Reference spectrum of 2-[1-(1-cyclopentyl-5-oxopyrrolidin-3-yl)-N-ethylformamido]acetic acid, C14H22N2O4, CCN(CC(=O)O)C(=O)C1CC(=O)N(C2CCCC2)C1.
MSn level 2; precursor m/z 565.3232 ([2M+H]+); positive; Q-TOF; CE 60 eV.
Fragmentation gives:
large: m/z 98.097 [C6H12N+], 186.077 [C8H12NO4+]
medium: m/z 84.047, 104.072 [C4H10NO2+], 158.083, 169.099 [C8H13N2O2+], 215.102 [C9H15N2O4+]
small: m/z 130.052 [C5H8NO3+], 198.112 [C10H16NO3+]
CCS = 228.1
